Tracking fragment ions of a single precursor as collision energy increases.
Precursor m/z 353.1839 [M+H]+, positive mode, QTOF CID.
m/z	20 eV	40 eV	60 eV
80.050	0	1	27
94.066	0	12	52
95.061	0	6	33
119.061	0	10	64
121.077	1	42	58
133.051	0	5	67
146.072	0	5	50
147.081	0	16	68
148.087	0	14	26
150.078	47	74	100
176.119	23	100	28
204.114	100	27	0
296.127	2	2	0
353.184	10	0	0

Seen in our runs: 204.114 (C11H14N3O+) tops the low-energy scan, 150.078 (C6H8N5+) tops the high-energy scan.
Question: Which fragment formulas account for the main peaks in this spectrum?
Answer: 204.114 C11H14N3O+; 176.119 C10H14N3+; 150.078 C6H8N5+; 146.072 C8H8N3+; 133.051 C6H5N4+; 121.077 C7H9N2+; 119.061 C7H7N2+; 95.061 C5H7N2+
Question: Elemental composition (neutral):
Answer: C17H20N8O
Question: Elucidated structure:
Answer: Cn1nccc1C1C(Nc2ncnc3c2cnn3C)CC(=O)N1C1CC1
